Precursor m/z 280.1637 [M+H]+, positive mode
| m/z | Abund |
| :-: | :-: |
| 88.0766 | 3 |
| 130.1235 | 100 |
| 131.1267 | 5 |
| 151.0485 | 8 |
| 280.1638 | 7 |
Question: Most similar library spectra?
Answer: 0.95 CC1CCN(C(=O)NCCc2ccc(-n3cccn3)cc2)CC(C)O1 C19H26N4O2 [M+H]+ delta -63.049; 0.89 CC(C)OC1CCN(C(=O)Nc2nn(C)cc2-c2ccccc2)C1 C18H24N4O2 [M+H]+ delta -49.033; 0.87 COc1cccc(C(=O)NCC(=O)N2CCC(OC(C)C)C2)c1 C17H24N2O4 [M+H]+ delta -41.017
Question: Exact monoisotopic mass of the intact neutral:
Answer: 279.1558
Question: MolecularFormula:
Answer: C12H20F3N3O
Question: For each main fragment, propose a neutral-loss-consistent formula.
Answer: 151.0485 C5H6F3N2+, 130.1235 C7H16NO+, 88.0766 C4H10NO+
Question: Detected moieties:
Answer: alcohol, tertiary amine, imidazole, trifluoromethyl
Question: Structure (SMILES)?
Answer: CC(O)CN(Cc1nccn1CC(F)(F)F)C(C)C
Question: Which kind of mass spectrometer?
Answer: Bruker timsTOF Pro 2
Question: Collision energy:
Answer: 20 eV
Question: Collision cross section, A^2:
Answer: 158.1
